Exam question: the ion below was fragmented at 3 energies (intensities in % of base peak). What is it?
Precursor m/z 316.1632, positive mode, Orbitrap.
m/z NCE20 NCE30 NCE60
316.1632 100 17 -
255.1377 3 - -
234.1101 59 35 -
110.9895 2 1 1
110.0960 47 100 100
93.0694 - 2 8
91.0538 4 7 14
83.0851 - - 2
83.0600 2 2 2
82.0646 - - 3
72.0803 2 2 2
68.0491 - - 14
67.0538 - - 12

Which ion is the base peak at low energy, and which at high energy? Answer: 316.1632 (C15H21F3N3O+) and 110.0960 (C7H12N+), respectively.
Adduct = [M+H]+
Formula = C15H20F3N3O
Smiles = Cc1cnn(C2CC3CCC(C2)N3C(=O)CCC(F)(F)F)c1
